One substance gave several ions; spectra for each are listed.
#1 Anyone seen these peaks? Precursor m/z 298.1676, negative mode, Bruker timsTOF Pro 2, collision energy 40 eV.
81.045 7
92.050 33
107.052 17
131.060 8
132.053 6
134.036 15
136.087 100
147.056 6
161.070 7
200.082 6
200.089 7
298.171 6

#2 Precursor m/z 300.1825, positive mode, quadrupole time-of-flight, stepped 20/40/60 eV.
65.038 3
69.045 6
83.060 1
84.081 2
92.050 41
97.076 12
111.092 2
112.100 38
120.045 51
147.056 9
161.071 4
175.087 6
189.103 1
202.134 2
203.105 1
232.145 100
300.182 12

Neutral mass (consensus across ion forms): 299.1749 from 298.1676 as [M-H]-; 299.1752 from 300.1825 as [M+H]+
Q: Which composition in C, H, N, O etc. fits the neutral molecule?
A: C16H21N5O
Q: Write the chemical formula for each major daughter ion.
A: from the [M-H]- precursor, 161.070 C9H9N2O-, 136.087 C7H10N3-, 134.036 C6H4N3O-, 131.060 C8H7N2-, 92.050 C6H6N-
Q: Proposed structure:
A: CCN1CCN(C(=O)c2ccc(C)nc2)CC1c1ncc[nH]1
